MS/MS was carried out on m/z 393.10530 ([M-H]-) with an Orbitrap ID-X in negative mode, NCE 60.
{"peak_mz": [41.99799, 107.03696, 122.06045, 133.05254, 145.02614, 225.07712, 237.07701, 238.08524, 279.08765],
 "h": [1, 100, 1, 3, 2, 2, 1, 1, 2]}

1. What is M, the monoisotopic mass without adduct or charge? 394.1140
2. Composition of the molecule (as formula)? C19H17F3N2O4
3. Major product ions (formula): 133.05254 C8H7NO-, 107.03696 C6H5NO-
4. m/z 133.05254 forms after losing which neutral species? C11H9F3NO3
5. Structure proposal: COc1ccc(N2CC(CNC(=O)c3cccc(C(F)(F)F)c3)OC2=O)cc1
